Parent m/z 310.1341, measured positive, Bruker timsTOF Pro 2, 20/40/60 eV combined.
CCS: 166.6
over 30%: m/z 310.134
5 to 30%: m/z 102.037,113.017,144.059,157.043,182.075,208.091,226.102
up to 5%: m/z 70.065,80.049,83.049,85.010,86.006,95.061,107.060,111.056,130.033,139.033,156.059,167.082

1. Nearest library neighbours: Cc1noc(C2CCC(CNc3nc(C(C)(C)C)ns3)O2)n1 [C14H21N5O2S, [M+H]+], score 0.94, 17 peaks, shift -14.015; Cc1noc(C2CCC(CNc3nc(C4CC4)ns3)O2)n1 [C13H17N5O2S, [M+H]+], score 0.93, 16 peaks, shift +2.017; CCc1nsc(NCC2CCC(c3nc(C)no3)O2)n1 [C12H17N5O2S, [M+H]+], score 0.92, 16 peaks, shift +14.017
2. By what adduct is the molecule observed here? [M+H]+
3. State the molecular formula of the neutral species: C13H19N5O2S
4. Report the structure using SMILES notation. Cc1noc(C2CCC(CNc3nc(C(C)C)ns3)O2)n1
5. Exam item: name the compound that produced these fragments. N-{[(2R,5S)-5-(3-methyl-1,2,4-oxadiazol-5-yl)oxolan-2-yl]methyl}-3-(propan-2-yl)-1,2,4-thiadiazol-5-amine
